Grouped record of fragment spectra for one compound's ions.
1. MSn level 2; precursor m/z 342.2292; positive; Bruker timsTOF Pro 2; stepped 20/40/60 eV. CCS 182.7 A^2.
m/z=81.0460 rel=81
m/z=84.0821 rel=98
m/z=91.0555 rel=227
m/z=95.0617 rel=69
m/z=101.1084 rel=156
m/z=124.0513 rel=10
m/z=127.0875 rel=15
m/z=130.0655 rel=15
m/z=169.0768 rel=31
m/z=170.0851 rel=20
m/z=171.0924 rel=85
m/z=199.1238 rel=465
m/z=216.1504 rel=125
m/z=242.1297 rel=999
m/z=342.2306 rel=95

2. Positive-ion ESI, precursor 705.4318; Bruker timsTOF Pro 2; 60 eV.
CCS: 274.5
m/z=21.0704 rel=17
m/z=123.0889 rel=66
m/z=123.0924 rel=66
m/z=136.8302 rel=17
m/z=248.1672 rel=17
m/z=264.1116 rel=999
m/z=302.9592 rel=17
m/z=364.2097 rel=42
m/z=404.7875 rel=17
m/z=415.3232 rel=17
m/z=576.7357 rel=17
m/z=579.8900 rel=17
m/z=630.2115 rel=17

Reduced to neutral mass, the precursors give 341.2219 from 342.2292 as [M+H]+; 341.2213 from 705.4318 as [2M+Na]+.
Q: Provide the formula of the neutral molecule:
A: C19H27N5O
Q: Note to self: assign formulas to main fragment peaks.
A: from the [M+H]+ precursor, 242.1297 C14H16N3O+, 216.1504 C13H18N3+, 199.1238 C13H15N2+, 101.1084 C5H13N2+, 91.0555 C7H7+
Q: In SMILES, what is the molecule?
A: O=C(NCc1nccn1CCCc1ccccc1)NCC1CCCN1
Q: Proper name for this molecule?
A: 1-{[1-(3-phenylpropyl)-1H-imidazol-2-yl]methyl}-3-[(pyrrolidin-2-yl)methyl]urea
